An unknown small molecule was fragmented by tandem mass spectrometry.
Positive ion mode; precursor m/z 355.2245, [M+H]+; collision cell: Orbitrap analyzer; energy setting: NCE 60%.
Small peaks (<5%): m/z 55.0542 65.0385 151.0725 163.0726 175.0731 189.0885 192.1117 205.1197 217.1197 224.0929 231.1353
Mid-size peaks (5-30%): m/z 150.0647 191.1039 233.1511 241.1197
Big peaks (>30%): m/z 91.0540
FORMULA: C19H26N6O
NAME: roscovitine
SMILES: n1c(NC(CC)CO)nc2c(ncn2C(C)C)c1NCc1ccccc1
